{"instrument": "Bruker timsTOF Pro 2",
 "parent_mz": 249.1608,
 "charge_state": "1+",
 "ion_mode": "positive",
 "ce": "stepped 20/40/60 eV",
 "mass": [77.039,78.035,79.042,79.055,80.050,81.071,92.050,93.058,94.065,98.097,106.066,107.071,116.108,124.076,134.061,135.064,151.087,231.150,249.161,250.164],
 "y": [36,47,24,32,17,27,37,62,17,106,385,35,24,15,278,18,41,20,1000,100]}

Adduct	[M+H]+
Precursor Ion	C14H21N2O2+
Formula	C14H20N2O2
Rdbe	6
Smiles	CC1(C)C(O)CCN1C(=O)CCc1cccnc1
